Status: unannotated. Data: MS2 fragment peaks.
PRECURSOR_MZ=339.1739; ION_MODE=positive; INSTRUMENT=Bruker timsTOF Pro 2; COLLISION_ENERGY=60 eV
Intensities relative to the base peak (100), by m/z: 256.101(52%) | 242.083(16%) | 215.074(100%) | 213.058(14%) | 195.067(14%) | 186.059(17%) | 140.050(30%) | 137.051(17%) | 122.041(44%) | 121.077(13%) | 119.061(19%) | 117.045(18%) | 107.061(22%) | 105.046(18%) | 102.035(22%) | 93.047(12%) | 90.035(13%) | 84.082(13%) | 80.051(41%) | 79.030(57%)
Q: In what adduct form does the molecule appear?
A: [M+H]+
Q: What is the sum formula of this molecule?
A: C18H19FN6
Q: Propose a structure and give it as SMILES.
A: Fc1ccccc1-c1nnc2ccc(N3CCN(C4CC4)CC3)nn12
